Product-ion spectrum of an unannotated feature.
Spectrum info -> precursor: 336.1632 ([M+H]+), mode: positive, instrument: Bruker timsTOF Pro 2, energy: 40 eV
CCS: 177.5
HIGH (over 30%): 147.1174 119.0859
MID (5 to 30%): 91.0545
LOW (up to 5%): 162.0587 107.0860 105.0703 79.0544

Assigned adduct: [M+H]+. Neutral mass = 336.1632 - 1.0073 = 335.1559 Da.
Taking C18H25NO3S from the 37 candidates at 10 ppm (+1.2 ppm error, RDBE 7).
Formulas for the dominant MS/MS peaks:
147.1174 C11H15+, loss of C7H11NO3S
119.0859 C9H11+, loss of C9H15NO3S
91.0545 C7H7+, loss of C11H19NO3S; benzyl/tropylium
Fragments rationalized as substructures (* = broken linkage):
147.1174 *C(C)(C)c1ccc(CC)cc1
119.0859 *c1ccc(C(*)(C)C)cc1
91.0545 *Cc1ccc(*)cc1
Spectrum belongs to (3aR,6aS)-5-[2-(4-ethylphenyl)-2-methylpropanoyl]-hexahydro-1H-2lambda6-thieno[3,4-c]pyrrole-2,2-dione (C18H25NO3S); structure given as CCc1ccc(C(C)(C)C(=O)N2CC3CS(=O)(=O)CC3C2)cc1.
Because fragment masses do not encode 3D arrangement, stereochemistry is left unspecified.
